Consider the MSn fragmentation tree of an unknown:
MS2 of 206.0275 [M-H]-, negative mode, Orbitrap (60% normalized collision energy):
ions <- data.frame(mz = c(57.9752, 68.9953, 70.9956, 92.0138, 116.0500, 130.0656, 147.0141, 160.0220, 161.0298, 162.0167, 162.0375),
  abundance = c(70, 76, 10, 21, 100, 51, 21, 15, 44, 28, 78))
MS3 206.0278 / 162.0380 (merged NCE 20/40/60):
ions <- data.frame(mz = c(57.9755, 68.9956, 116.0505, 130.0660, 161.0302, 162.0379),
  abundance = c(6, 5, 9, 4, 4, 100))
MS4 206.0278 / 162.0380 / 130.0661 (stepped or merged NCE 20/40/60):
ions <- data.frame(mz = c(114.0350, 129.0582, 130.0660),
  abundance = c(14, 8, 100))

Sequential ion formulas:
C10H8NO2S-, minus CO2 gives C9H8NS-, minus S gives C9H8N-
FORMULA: C10H9NO2S
SMILES: n1c(C)ccc2c(C)c(C(=O)O)sc12
